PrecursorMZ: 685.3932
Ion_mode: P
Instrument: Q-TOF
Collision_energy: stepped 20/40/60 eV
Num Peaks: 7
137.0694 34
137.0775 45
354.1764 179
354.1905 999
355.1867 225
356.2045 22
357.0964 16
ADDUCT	[2M+Na]+
NEUTRAL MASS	331.2008
FORMULA	C17H25N5O2
SMILES	CC(C)c1nc(C(=O)N2CCCC(c3noc(C(C)C)n3)C2)c[nH]1
